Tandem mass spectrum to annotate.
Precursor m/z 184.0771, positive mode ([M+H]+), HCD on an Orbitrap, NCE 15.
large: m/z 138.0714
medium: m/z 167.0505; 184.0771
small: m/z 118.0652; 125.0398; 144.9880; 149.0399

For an [M+H]+ ion, the uncharged species has mass 184.0771 - 1.0073 = 183.0698 Da.
Accurate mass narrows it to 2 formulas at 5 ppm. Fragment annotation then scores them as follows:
C9H10FNO2 +1.5 ppm, 95%
C6H11F2NO3 -4.8 ppm, 0%
m/z 138.0714 cannot arise from C6H11F2NO3, but from C9H10FNO2 it is readily C8H9FN+.
Fragment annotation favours C9H10FNO2, with a +1.5 ppm error and RDBE of 5.
Fragments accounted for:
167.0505 C9H8FO2+, loss of ammonia (H3N)
149.0399 C9H6FO+, loss of H5NO
138.0714 C8H9FN+, loss of formic acid (or H2O + CO) (CH2O2)
Here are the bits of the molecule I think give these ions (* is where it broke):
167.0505 *C(Cc1ccc(F)cc1)C(=O)O
149.0399 *C(=O)C(*)Cc1ccc(F)cc1
138.0714 *C(N)Cc1ccc(F)cc1
We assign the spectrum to p-FLUOROPHENYLALANINE, formula C9H10FNO2, SMILES NC(Cc1ccc(F)cc1)C(=O)O.
